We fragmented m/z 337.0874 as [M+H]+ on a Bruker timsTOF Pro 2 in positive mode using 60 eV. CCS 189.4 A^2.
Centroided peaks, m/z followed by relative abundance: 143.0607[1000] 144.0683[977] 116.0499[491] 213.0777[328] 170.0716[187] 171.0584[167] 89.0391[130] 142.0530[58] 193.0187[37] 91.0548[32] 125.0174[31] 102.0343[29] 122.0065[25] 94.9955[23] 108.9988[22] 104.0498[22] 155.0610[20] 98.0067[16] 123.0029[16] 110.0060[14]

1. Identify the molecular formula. C16H12N6OS
2. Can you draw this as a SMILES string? O=C(Nc1nnc(-c2cccs2)[nH]1)c1cccc(-n2ccnc2)c1
